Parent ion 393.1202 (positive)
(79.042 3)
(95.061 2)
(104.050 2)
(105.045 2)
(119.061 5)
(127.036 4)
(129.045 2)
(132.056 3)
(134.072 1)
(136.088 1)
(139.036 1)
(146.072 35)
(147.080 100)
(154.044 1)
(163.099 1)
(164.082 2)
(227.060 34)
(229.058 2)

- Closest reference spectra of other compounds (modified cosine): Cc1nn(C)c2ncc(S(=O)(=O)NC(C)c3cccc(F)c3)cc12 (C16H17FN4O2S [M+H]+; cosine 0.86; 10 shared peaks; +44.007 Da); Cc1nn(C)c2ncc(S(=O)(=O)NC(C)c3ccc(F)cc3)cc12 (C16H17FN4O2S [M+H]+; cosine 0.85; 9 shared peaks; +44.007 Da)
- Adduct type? [M+H]+
- Give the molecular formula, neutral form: C18H18F2N4O2S
- Proposed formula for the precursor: C18H19F2N4O2S+
- Determine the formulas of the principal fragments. 132.056 C7H6N3+; 127.036 C7H5F2+
- Structure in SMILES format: Cc1nn(C)c2ncc(S(=O)(=O)NC3(c4ccc(F)cc4F)CCC3)cc12
- MS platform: Bruker timsTOF Pro 2
- Collision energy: 60 eV
- CCS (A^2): 179.7
